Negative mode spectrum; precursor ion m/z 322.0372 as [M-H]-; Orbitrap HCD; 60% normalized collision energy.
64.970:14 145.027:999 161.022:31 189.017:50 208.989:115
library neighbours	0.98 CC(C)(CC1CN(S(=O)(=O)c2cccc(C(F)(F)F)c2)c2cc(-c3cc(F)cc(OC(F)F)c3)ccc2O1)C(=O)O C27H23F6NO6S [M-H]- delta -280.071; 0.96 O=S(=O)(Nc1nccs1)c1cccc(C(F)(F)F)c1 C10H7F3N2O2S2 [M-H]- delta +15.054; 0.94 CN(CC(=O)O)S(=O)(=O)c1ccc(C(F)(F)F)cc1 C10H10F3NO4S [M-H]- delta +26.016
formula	C12H12F3NO4S
fragments	208.989 C7H4F3O2S-, 145.027 C7H4F3-
groups	carboxylic acid, sulfonamide, benzene ring, pyrrolidine, trifluoromethyl
smiles	O=C(O)C1CCCN1S(=O)(=O)c1cccc(C(F)(F)F)c1
